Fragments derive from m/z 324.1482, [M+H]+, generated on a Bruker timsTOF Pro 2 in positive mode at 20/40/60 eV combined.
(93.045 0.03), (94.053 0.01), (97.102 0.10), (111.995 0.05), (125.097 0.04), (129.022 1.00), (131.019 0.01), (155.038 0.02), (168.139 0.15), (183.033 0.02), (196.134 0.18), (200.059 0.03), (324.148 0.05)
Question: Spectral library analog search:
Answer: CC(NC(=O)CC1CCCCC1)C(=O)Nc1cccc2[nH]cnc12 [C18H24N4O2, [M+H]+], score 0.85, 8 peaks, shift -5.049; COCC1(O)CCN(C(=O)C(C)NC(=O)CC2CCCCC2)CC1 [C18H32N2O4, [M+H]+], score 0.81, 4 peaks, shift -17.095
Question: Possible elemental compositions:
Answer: C13H25NO6S (+2.1 ppm), C16H22ClN3O2 (+2.7 ppm), C22H17N3 (-4.1 ppm), C9H19ClFN9O (+7.5 ppm); 36 CHNOPSFCl formulas within 10 ppm
Question: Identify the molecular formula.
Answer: C16H22ClN3O2
Question: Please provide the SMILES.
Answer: C(=O)(CC1CCCCC1)NC(C)C(=O)Nc1ncccc1Cl
